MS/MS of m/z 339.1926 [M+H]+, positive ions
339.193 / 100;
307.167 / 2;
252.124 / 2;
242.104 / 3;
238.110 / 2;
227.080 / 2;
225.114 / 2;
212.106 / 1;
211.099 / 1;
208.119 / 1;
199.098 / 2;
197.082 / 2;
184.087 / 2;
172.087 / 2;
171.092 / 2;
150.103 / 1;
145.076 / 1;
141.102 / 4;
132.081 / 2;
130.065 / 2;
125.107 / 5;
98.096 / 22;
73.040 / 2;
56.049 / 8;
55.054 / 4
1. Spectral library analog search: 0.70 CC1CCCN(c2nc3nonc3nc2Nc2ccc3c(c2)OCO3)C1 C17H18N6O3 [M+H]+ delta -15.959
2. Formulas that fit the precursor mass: C18H22N6O (-0.5 ppm), C18H30N2S2 (+0.8 ppm), C15H31O6P (-1.5 ppm), C15H31FN2OS2 (-2.5 ppm), C13H22F4N6 (+3.3 ppm); 19 CHNOPSFCl formulas within 5 ppm
3. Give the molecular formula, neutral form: C18H22N6O
4. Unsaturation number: 11
5. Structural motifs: aniline nitrogen; benzene ring; piperidine
6. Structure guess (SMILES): Cc1cccc(Nc2nc3nonc3nc2N2CCC(C)CC2)c1C
7. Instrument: Orbitrap ID-X, MSn scans merged into one pseudo-MS2
8. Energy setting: merged NCE 20/40/45/60
